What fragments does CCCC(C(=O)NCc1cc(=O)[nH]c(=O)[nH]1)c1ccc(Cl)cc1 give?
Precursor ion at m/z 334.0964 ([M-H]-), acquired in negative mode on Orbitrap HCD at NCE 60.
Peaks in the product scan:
41.998 : 0.89 | 61.988 : 0.06 | 97.040 : 1.00 | 111.019 : 0.24 | 123.019 : 0.19 | 140.046 : 0.84 | 151.027 : 0.11
